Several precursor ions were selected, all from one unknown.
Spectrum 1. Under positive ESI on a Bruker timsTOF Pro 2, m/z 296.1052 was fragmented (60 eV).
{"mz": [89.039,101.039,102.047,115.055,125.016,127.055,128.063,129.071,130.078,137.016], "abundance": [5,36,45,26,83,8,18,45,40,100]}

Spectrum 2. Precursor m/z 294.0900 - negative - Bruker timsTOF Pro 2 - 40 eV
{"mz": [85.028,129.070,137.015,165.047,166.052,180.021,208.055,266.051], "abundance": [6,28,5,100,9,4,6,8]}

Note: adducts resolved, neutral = 295.0979 from 296.1052 as [M+H]+, 295.0973 from 294.0900 as [M-H]-.
- Which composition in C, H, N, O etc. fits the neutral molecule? C15H18ClNO3
- Annotate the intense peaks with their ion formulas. from the [M+H]+ precursor, 137.016 C8H6Cl+, 130.078 C10H10+, 129.071 C10H9+, 125.016 C7H6Cl+, 102.047 C8H6+
- Best-matching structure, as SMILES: CC(CC(=O)O)NC(=O)C1(c2ccc(Cl)cc2)CCC1
